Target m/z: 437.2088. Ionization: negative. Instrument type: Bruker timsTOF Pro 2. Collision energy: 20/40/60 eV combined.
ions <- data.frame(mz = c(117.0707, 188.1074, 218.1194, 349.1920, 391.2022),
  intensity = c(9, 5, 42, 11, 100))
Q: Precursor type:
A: [M+HCOO]-
Q: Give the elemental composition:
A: C24H28N2O3
Q: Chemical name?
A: 2-(2-acetyl-1,2,3,4-tetrahydroisoquinolin-1-yl)-N-{[1-(3-methoxyphenyl)cyclopropyl]methyl}acetamide
Q: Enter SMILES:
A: COc1cccc(C2(CNC(=O)CC3c4ccccc4CCN3C(C)=O)CC2)c1
